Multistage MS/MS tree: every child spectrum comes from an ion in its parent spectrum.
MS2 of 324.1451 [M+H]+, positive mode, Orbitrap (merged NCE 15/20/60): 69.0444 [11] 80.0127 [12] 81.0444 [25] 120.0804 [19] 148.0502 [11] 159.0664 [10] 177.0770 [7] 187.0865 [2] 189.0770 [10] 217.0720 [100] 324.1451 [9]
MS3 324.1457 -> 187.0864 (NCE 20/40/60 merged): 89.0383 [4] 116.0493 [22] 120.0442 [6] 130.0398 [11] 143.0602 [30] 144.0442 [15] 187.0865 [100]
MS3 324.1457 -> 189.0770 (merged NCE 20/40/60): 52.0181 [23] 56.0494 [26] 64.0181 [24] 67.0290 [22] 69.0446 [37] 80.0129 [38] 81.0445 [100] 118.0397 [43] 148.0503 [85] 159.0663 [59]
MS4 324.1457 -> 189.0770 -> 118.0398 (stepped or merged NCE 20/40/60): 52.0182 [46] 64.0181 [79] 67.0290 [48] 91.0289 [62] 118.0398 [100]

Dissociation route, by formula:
C17H18N5O2+ -(C8H9NO)-> C9H9N4O+ -(C3H5NO)-> C6H4N3+
{"formula": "C17H17N5O2", "smiles": "Cc1cccc(NC(=O)COc2cc(-n3cccn3)nc(C)n2)c1"}
